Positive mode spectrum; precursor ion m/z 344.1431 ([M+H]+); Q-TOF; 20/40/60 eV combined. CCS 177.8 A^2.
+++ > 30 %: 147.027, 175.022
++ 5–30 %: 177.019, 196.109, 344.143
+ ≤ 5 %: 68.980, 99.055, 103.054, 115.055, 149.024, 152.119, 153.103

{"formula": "C18H21N3O2S", "precursor_ion": "C18H22N3O2S+", "fragments": "196.109 C9H14N3O2+, 175.022 C10H7OS+, 147.027 C9H7S+", "smiles": "Cc1c(C(=O)N2CCCC(N3CCNC3=O)C2)sc2ccccc12"}
